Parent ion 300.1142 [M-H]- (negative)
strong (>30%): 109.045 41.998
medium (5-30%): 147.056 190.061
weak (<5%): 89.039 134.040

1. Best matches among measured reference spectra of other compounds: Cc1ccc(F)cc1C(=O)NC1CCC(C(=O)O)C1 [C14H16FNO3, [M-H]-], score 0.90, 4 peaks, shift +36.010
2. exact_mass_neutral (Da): 301.1227
3. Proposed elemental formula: C16H16FN3O2
4. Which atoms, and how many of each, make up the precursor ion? C16H15FN3O2-
5. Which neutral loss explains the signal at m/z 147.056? C8H8FNO
6. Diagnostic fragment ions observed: 41.998 = cyanate
7. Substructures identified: amide; benzene ring; aryl fluoride
8. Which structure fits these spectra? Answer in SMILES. O=C(Cc1cccc(F)c1)NC1CCc2n[nH]c(=O)cc2C1
9. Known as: 2-(3-fluorophenyl)-N-(3-oxo-2,3,5,6,7,8-hexahydrocinnolin-6-yl)acetamide
10. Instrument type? Orbitrap ID-X
11. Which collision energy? NCE 60
